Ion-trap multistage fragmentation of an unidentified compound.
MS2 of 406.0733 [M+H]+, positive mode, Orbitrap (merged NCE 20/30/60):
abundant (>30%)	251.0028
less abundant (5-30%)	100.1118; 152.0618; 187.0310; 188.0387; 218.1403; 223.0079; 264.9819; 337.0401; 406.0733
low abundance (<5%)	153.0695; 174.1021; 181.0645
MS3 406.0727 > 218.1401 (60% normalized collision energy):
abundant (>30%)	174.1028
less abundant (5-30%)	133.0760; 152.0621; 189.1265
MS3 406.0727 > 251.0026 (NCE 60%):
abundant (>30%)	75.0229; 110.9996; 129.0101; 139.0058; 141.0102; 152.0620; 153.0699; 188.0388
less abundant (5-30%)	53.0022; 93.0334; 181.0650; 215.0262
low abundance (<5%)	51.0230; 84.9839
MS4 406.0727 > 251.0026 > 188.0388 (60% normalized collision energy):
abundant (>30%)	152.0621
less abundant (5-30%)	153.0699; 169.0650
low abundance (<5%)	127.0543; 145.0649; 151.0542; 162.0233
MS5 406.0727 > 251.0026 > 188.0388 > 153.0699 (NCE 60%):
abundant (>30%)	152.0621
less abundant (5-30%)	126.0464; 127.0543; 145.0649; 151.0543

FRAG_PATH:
C19H18Cl2N3O3+ -(C6H9N3O2)-> C13H9Cl2O+
Which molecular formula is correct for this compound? C19H17Cl2N3O3. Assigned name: Difenoconazole. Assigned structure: c1c(Oc2ccc(Cl)cc2)ccc(C2(Cn3cncn3)OCC(C)O2)c1Cl.
